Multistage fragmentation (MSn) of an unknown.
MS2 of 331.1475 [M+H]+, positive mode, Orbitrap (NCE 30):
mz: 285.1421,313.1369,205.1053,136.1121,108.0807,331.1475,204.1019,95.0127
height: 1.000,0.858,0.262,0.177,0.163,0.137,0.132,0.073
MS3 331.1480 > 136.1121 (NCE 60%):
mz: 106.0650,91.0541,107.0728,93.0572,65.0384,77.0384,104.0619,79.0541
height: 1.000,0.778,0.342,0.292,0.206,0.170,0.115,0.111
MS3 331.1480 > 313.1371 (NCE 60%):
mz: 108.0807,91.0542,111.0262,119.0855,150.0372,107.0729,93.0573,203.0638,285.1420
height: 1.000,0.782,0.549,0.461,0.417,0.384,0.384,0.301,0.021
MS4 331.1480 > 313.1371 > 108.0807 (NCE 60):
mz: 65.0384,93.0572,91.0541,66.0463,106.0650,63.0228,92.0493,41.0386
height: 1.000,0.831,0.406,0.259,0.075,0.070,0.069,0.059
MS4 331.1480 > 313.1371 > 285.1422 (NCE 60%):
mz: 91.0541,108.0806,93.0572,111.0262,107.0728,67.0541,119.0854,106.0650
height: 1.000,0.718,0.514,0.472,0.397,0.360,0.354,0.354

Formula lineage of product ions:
C18H23N2O2S+ -(H2O)-> C18H21N2OS+ -(C11H11NOS)-> C7H10N+
C18H23N2O2S+ -(H2O)-> C18H21N2OS+ -(CO)-> C17H21N2S+
Anyone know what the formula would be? C18H22N2O2S. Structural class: Benzene and substituted derivatives / Aniline and substituted anilines. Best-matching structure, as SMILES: CCCC1CC(C)(c2csc(Nc3ccc(C)cc3)n2)OC1=O.
